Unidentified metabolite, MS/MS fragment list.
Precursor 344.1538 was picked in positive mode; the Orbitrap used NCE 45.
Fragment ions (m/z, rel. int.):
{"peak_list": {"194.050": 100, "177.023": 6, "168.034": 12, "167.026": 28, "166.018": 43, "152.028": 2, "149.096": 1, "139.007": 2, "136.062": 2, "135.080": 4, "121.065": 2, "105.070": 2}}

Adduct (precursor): [M+H]+
Lost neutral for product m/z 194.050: C10H14O
What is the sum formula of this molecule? C17H21N5OS
What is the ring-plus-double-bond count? 10
Groups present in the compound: aniline nitrogen; thioether; benzene ring; imidazole; pyrimidine
Identify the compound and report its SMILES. Cc1ccc(C(C)C)c(OCCSc2nc3ncnc(N)c3[nH]2)c1
